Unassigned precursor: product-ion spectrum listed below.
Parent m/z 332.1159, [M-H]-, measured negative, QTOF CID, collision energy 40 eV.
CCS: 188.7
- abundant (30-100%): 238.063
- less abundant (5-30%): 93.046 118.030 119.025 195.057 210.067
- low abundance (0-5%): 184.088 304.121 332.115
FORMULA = C18H15N5O2
GROUPS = amide, benzene ring, pyridine, pyrimidine
SMILES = Cc1nccc(C(=O)Nc2cccc(C(=O)Nc3ccccn3)c2)n1
